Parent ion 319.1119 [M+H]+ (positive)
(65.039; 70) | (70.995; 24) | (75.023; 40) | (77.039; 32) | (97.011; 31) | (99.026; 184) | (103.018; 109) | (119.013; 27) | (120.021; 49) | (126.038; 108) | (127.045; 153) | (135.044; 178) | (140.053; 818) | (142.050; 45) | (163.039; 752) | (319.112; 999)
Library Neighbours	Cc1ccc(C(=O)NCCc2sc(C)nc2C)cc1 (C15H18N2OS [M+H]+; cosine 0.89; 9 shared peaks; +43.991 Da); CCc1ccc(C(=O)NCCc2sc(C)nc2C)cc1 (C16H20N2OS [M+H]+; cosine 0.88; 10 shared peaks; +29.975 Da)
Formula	C16H18N2O3S
Precursor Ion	C16H19N2O3S+
Fragments	163.039 C9H7O3+; 140.053 C7H10NS+; 135.044 C8H7O2+; 127.045 C6H9NS+; 103.018 C7H3O+
Smiles	COC(=O)c1ccc(C(=O)NCCc2sc(C)nc2C)cc1
Instrument	Bruker timsTOF Pro 2
Collision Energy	stepped 20/40/60 eV
Ccs	178.4
